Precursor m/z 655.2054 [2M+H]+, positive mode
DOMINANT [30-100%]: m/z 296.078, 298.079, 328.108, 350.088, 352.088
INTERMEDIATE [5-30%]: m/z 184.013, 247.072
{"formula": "C14H18ClN3O4", "smiles": "COCCN1C(=O)NC2CN(C(=O)c3ccc(Cl)o3)CCC21", "instrument": "Bruker timsTOF Pro 2", "collision_energy": "40 eV", "ccs": "230.6"}
